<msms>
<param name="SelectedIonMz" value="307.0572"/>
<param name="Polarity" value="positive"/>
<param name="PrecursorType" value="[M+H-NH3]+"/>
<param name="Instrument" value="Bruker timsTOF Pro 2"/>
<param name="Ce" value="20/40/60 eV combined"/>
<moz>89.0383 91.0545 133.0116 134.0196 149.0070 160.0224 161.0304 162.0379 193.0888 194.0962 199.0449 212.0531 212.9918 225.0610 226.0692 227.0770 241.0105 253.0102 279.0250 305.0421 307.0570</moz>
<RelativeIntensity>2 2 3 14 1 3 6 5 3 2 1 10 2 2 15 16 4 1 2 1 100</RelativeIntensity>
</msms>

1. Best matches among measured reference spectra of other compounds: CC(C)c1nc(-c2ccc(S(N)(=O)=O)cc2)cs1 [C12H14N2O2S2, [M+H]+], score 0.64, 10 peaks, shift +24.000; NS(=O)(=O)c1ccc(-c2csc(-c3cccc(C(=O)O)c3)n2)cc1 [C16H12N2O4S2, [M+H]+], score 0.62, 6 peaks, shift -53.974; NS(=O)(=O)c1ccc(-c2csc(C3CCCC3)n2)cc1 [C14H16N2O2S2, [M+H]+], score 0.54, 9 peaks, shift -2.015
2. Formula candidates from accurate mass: C14H17N3O2S2 (+0.8 ppm), C11H16ClF2N5S (-5.7 ppm), C7H17F3N5O2PS (-8.6 ppm); 74 CHNOPSFCl formulas within 10 ppm
3. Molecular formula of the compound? C14H17N3O2S2
4. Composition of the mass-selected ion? C14H15N2O2S2+
5. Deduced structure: C1CCCC1(N)c1nc(-c2ccc(S(N)(=O)=O)cc2)cs1
